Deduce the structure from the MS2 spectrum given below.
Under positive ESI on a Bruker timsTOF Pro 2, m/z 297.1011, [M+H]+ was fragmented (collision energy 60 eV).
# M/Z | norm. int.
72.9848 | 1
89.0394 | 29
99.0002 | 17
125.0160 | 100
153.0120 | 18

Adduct [M+H]+ -> M = 297.1011 - 1.0073 = 296.0938 Da
Elemental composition C14H17ClN2O3 (+3.6 ppm, RDBE 7), picked from 41 formulas within 10 ppm.
Annotated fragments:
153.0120 C8H6ClO+, loss of C6H12N2O2
125.0160 C7H6Cl+, loss of C7H12N2O3; chlorobenzyl
89.0394 C7H5+, loss of C7H13ClN2O3
Product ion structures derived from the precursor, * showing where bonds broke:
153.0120 *C(=O)c1ccc(Cl)c(C)c1
125.0160 *c1ccc(Cl)c(C)c1
89.0394 *c1ccc(*)c(C)c1
The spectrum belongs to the C14H17ClN2O3 compound Cc1cc(C(=O)N2CCCC(O)(C(N)=O)C2)ccc1Cl.
